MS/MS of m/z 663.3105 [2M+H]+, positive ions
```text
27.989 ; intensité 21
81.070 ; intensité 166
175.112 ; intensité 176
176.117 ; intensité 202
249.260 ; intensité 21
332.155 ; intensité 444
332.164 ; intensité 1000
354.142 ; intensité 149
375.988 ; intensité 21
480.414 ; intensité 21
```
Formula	C17H21N3O4
Fragments	175.112 C12H15O+, 81.070 C6H9+
Smiles	COc1cccc(C2CC(C)CN2C(=O)Cn2nc(C)oc2=O)c1
Name	3-{2-[2-(3-methoxyphenyl)-4-methylpyrrolidin-1-yl]-2-oxoethyl}-5-methyl-2,3-dihydro-1,3,4-oxadiazol-2-one
Instrument	Bruker timsTOF Pro 2
Collision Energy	40 eV
Ccs	241.3
